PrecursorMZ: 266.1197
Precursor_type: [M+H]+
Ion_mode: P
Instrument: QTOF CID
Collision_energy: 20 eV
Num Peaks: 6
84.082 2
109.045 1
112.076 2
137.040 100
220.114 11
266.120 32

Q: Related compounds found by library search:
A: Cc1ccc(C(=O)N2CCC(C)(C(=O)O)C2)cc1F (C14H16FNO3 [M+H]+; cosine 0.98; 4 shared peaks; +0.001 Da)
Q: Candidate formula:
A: C14H16FNO3
Q: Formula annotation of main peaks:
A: 220.114 C13H15FNO+; 137.040 C8H6FO+
Q: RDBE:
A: 7
Q: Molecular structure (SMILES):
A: C1CN(C(=O)c2ccc(C)cc2F)CC1(C)C(=O)O
